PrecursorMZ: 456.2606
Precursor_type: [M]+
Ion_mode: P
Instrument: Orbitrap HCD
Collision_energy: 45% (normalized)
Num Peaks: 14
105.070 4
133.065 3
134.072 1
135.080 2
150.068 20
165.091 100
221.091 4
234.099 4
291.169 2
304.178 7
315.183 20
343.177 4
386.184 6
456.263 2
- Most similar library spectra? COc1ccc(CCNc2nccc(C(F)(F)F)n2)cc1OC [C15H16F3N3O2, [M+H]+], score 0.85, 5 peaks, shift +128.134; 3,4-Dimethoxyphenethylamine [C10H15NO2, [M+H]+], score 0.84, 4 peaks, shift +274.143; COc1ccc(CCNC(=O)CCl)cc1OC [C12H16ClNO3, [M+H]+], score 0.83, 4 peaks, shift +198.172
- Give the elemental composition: C24H34N5O4+
- MS2 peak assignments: 315.183 C17H23N4O2+, 165.091 C10H13O2+, 150.068 C9H10O2+
- Predicted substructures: imide, methoxy, urea, guanidine, benzene ring
- Tentative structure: COc1ccc(CC[N+]2=C3N=C4C(C(=O)N(CCC(C)C)C(=O)N4C)N3CCC2)cc1OC
